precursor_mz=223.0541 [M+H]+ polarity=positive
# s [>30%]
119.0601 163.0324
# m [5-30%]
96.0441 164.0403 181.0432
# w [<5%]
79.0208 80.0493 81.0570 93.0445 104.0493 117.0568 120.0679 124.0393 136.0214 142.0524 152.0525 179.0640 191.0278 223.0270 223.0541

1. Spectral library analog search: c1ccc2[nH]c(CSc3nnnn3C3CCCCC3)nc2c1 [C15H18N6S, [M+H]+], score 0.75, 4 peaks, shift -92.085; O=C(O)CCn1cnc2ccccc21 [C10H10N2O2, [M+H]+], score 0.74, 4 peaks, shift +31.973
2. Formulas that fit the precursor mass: C10H7F5 (+0.1 ppm), C18H6 (-0.6 ppm), C10H10N2O2S (+2.4 ppm), C7H11FN2O3S (-2.8 ppm), C8H12FO4P (+5.0 ppm); 8 CHNOPSFCl formulas within 5 ppm
3. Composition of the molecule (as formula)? C10H10N2O2S
4. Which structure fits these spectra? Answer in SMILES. Cc1cc(C)c2c(N)c(C(=O)O)sc2n1
5. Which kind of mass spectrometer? Orbitrap ID-X
6. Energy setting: 45% (normalized)
